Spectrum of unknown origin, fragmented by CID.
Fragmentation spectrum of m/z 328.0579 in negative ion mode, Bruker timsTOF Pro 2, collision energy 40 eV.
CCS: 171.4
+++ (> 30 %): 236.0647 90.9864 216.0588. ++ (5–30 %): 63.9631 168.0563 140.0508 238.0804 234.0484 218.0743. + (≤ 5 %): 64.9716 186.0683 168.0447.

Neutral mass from [M-H]-: 328.0579 + 1.0073 = 329.0652 Da.
At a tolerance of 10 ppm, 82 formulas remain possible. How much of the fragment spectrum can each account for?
C15H17ClFNO2S -0.2 ppm, 100%
C14H17FNO3PS +0.3 ppm, 100%
C13H13F2N3O3S +1.8 ppm, 100%
C17H16NO2PS +3.8 ppm, 100%
While C13H13F2N3O3S and C17H16NO2PS explain an equal share of the peaks, the assignment goes to C13H13F2N3O3S (+1.8 ppm, RDBE 8).
Annotated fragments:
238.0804 C11H10F2N3O-, loss of C2H2O2S
236.0647 C11H8F2N3O-, loss of C2H4O2S
168.0563 C10H6N3-, loss of C3H6F2O3S
90.9864 C2H3O2S-, loss of C11H9F2N3O
63.9631 O2S-, loss of C13H12F2N3O
Matched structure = 3-[3-(difluoromethoxy)phenyl]-5H,6H,8H,9H-7lambda6-[1,2,4]triazolo[4,3-d][1,4]thiazepine-7,7-dione, C13H13F2N3O3S, O(c1cccc(-c2nnc3n2CCS(=O)(=O)CC3)c1)C(F)F
